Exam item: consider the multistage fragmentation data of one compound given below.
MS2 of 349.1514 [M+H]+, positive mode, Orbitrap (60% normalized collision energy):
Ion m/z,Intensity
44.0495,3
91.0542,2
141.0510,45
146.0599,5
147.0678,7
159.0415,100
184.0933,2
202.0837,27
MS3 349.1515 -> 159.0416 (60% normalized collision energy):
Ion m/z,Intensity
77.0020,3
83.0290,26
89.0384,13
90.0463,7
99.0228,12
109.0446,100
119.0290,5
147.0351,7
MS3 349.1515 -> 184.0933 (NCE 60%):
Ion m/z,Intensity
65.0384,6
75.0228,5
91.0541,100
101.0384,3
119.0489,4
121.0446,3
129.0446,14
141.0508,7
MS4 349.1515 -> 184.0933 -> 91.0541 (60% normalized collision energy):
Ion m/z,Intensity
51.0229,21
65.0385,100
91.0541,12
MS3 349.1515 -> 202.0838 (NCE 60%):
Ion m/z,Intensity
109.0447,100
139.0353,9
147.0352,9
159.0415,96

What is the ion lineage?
C19H20F3N2O+ -(C11H14N2O)-> C8H6F3+
C19H20F3N2O+ -(C9H8FNO)-> C10H12F2N+ -(C3H5F2N)-> C7H7+
C19H20F3N2O+ -(C9H9NO)-> C10H11F3N+
{"formula": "C19H19F3N2O", "smiles": "O=c1cccc2n1CC1CC2CN(Cc2cccc(C(F)(F)F)c2)C1"}
